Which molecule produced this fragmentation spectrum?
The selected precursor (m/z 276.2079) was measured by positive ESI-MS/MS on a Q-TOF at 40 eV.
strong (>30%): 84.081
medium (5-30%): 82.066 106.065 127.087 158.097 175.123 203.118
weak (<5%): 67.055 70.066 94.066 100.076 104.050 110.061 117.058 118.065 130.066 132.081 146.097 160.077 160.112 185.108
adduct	[M+H]+
neutral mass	275.1998
precursor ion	C16H26N3O+
formula	C16H25N3O
rdbe	6
smiles	C(=O)(NC(C)(C)C)N1CCCC(Nc2ccccc2)C1
